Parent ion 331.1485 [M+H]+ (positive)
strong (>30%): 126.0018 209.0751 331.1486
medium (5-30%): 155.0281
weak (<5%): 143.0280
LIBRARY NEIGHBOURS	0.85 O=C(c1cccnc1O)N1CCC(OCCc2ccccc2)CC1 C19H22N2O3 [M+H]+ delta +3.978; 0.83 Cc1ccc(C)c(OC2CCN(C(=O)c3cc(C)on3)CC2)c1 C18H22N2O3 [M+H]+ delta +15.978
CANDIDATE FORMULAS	C18H22N2O2S (+3.1 ppm), C14H22N2O7 (-4.5 ppm), C18H19FN2O3 (+9.9 ppm); 58 CHNOPSFCl formulas within 10 ppm
FORMULA	C18H22N2O2S
FRAGMENTS	209.0751 C10H13N2OS+, 155.0281 C6H7N2OS+, 126.0018 C5H4NOS+
GROUPS	amide; benzene ring; piperidine; thiazole
SMILES	Cc1ccc(C)c(OC2CCN(C(=O)c3csc(C)n3)CC2)c1
INSTRUMENT	Bruker timsTOF Pro 2
COLLISION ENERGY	20 eV
CCS	183.5
